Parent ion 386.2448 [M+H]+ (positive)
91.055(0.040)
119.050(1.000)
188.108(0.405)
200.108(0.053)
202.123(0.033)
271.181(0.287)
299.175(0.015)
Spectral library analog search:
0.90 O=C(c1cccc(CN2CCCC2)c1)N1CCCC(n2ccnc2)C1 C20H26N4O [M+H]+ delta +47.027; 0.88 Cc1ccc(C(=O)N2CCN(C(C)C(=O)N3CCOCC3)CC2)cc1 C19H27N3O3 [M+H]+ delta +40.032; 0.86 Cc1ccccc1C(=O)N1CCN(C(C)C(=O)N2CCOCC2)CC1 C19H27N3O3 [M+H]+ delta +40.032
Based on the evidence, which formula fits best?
C22H31N3O3
Diagnostic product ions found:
91.055 = benzyl/tropylium
Compound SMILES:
O=C(C1CCCCN1C(=O)c1cccc(CN2CCCC2)c1)N1CCOCC1
Which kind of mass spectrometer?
Bruker timsTOF Pro 2
Which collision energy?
40 eV
Collision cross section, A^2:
189.8
